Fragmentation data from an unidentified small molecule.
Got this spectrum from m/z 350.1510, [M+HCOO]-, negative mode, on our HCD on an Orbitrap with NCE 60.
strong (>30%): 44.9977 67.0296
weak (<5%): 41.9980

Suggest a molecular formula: C19H19N3O. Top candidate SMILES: O=C(NCCCn1ccnc1)c1ccc(-c2ccccc2)cc1. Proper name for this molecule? N-[3-(1H-imidazol-1-yl)propyl][1,1'-biphenyl]-4-carboxamide.
